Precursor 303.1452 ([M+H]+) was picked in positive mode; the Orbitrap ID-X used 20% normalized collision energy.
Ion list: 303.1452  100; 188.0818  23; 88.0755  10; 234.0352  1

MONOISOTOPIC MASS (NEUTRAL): 302.1379. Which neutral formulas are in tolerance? C15H18N4O3 (+0.1 ppm), C14H26Cl2F2 (-0.1 ppm), C10H19ClN8O (+2.9 ppm), C12H19FN4O4 (-3.7 ppm); 16 CHNOPSFCl formulas within 5 ppm. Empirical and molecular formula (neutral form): C15H18N4O3. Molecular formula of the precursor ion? C15H19N4O3+. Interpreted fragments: 188.0818 C10H10N3O+, 88.0755 C4H10NO+. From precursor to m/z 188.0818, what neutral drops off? C5H9NO2. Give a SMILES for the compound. c1cncc(N2CCOC(C(=O)N3CCOCC3)C2)c1C#N. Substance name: 3-[2-(morpholine-4-carbonyl)morpholin-4-yl]pyridine-4-carbonitrile.
